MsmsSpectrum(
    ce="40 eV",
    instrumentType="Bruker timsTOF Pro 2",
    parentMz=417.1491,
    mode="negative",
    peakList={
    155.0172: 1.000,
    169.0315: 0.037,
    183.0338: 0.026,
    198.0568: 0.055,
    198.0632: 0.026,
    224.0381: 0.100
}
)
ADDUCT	[M+HCOO]-
FORMULA	C20H24N2O3S
GROUPS	sulfone; urea; benzene ring
SMILES	CC(NC(=O)NCC1(c2ccccc2)CC1)c1ccc(S(C)(=O)=O)cc1
